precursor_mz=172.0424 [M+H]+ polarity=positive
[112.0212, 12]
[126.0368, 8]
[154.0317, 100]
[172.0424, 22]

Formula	C7H9NO2S
Neutral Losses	H2O (water) to 154.0317; CH2O2 (formic acid (or H2O + CO)) to 126.0368; C2H4O2 (acetic acid) to 112.0212
Rdbe	4
Smiles	Cc1csc(CCC(=O)O)n1
Name	3-(4-methyl-1,3-thiazol-2-yl)propanoic acid
Instrument	Orbitrap ID-X
Collision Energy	20% (normalized)
